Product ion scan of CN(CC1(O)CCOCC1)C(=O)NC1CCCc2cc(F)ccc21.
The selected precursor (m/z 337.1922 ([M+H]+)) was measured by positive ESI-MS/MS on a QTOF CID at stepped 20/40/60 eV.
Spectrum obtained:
>30%: 149.077 [C10H10F+] 171.113 [C8H15N2O2+] 128.108 [C7H14NO+] 109.045 [C7H6F+]. 5-30%: 146.119 [C7H16NO2+] 319.182 [C18H24FN2O2+] 97.065 [C6H9O+] 110.097 [C7H12N+] 134.053 [C9H7F+] 337.193 [C18H26FN2O3+] 98.097 [C6H12N+] 141.103 [C7H13N2O+].
Ion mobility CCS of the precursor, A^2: 183.0
